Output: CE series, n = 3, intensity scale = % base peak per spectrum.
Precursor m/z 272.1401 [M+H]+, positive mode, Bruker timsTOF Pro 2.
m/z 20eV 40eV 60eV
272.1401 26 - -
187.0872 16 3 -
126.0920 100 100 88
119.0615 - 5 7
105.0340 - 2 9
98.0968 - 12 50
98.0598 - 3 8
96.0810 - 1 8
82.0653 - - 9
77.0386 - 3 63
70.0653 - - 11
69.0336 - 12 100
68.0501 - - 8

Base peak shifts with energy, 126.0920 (C7H12NO+) first, then 69.0336 (C4H5O+) at the top of the ramp.
1. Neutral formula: C15H17N3O2
2. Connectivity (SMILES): CCC(c1nnc(-c2ccccc2)o1)N1CCCC1=O
